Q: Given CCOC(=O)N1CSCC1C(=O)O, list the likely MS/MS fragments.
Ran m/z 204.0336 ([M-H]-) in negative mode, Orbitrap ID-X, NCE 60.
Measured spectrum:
strong (>30%): 41.9981 [CNO-] 43.0185 [C2H3O-]
medium (5-30%): 40.0189 [C2H2N-] 41.0029 [C2HO-] 45.0342 [C2H5O-]
weak (<5%): 68.0138 [C3H2NO-] 70.0294 [C3H4NO-] 86.0243 [C3H4NO2-] 114.0557 [C5H8NO2-]
